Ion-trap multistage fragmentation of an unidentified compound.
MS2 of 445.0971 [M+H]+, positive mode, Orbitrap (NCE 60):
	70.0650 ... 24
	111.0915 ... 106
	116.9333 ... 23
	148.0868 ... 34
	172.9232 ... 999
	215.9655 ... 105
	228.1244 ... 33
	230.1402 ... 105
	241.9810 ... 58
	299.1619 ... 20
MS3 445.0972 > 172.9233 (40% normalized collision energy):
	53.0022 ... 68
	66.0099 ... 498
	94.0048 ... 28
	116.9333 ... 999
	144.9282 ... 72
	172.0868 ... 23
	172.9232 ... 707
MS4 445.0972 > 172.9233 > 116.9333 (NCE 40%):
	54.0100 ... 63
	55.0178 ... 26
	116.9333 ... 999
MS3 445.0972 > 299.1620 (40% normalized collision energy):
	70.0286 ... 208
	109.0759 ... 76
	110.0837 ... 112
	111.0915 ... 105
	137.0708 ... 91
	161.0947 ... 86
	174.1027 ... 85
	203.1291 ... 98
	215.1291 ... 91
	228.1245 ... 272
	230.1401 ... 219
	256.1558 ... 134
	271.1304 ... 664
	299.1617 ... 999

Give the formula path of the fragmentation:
C19H22BrN6O2+ -(C14H20N6)-> C5H2BrO2+ -(C2O2)-> C3H2Br+
C19H22BrN6O2+ -(C4H3BrO)-> C15H19N6O+
{"formula": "C19H21BrN6O2", "smiles": "Cc1nn(-c2ccc(N3CCN(C(=O)c4ccc(Br)o4)CC3)nn2)c(C)c1C"}
